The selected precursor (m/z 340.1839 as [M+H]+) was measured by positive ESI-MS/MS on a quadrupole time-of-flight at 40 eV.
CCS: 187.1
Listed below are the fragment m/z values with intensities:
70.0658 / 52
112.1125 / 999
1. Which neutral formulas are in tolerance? C17H23F2N3O2 (+2.3 ppm), C10H26N7O4P (-5.2 ppm), C20H22FN3O (+5.7 ppm), C14H27F2N3O2S (-7.6 ppm), C15H31FNO2PS (-9.1 ppm); 31 CHNOPSFCl formulas within 10 ppm
2. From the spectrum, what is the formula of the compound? C17H23F2N3O2
3. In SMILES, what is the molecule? CNC(=O)C(NC(=O)CN1CCC(C)CC1)c1ccc(F)c(F)c1
4. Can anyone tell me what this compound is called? 2-(3,4-difluorophenyl)-N-methyl-2-[2-(4-methylpiperidin-1-yl)acetamido]acetamide
